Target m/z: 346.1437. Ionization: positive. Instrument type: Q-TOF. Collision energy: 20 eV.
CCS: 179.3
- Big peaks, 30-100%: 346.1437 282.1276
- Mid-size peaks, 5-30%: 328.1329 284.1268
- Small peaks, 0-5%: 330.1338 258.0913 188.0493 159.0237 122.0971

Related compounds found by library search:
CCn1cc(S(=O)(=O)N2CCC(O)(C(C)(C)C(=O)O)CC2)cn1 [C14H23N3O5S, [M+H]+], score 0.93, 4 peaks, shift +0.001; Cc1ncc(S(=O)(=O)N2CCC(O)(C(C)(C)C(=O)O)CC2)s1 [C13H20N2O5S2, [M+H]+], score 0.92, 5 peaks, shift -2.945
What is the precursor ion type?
[M+H]+
Anyone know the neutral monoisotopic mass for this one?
345.1358
Assigned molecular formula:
C14H23N3O5S
Functional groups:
carboxylic acid, alcohol, sulfonamide, piperidine, pyrazole
Report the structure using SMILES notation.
Cc1cnn(C)c1S(=O)(=O)N1CCC(O)(C(C)(C)C(=O)O)CC1
